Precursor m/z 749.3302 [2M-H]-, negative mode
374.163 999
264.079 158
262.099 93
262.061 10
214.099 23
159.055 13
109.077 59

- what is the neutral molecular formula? C21H21N5O2
- Which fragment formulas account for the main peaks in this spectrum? 374.163 C21H20N5O2-; 264.079 C15H10N3O2-; 109.077 C6H9N2-
- Assigned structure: CCCc1cc(C(=O)Nc2ccc3c(c2)CCN3C(=O)c2cccnc2)[nH]n1
- Structure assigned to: 3-propyl-N-[1-(pyridine-3-carbonyl)-2,3-dihydro-1H-indol-5-yl]-1H-pyrazole-5-carboxamide
- Instrument: Bruker timsTOF Pro 2
- CE: 60 eV
- CCS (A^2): 281.1
